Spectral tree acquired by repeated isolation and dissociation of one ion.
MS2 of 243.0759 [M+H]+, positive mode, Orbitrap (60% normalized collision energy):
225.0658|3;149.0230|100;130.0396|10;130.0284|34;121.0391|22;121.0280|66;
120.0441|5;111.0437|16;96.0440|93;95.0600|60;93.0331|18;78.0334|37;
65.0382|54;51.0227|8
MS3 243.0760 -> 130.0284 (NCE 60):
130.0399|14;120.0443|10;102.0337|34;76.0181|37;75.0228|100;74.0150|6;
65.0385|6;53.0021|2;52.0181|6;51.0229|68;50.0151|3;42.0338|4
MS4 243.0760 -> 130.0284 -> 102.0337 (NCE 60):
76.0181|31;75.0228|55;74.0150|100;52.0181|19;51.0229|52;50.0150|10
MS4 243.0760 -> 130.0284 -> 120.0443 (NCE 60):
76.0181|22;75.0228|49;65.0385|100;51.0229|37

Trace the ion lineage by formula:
C13H11N2O3+ -(C5H7NO2)-> C8H4NO+ -(CO)-> C7H4N+
MolecularFormula: C13H10N2O3. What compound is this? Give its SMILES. O=C(O)c1ccccc1C(=O)Nc1ccccn1.
